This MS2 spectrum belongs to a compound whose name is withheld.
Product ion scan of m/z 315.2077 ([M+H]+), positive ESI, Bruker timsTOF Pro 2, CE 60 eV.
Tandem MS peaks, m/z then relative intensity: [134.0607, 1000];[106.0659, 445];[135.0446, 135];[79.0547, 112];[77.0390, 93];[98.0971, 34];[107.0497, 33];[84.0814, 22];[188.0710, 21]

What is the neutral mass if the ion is [M+H]+? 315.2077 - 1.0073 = 314.2004 Da.
Within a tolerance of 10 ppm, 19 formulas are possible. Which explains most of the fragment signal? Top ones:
C16H27FN2O3 -0.5 ppm, 39%
C19H26N2O2 +3.2 ppm, 100%
C14H27ClN6 +5.9 ppm, 93%
C16H30N2O2S -7.6 ppm, 39%
C12H23FN8O +8.1 ppm, 92%
C19H26N2O2 accounts for the largest share of fragment intensity and is selected (+3.2 ppm, RDBE 8).
Peak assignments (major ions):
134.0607 C8H8NO+, loss of C11H19NO
107.0497 C7H7O+, loss of C12H20N2O
106.0659 C7H8N+, loss of C12H19NO2
98.0971 C6H12N+, loss of C13H15NO2
79.0547 C6H7+, loss of C13H20N2O2
77.0390 C6H5+, loss of C13H22N2O2; phenyl
Explained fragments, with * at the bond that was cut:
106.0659 *Nc1ccc(*)cc1C
98.0971 *N1CCCC(C)C1
Taken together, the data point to C1CCC1C(=O)Nc1ccc(C(=O)N2CCCC(C)C2)cc1C (C19H26N2O2).
